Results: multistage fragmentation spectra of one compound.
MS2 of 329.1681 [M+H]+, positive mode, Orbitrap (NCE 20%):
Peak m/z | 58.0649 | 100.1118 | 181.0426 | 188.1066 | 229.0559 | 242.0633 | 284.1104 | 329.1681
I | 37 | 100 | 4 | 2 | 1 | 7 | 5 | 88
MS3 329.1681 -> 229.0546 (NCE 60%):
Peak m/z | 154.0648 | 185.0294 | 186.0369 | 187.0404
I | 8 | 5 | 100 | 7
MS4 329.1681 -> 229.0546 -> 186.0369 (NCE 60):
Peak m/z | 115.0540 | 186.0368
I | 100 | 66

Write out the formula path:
C19H25N2OS+ -(C6H14N)-> C13H11NOS+ -(C2H3O)-> C11H8NS+
formula	C19H24N2OS
smiles	COc1ccc2c(c1)N(CC(C)CN(C)C)c1ccccc1S2
name	Levomepromazine
